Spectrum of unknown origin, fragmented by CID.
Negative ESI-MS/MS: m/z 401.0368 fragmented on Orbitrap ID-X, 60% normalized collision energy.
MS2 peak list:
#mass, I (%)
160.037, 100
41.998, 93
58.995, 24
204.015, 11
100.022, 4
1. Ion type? [M+Cl]-
2. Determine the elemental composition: C14H17F3N2O2S2
3. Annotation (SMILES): O=C(NCC1(O)CSCCSC1)Nc1ccc(C(F)(F)F)cc1
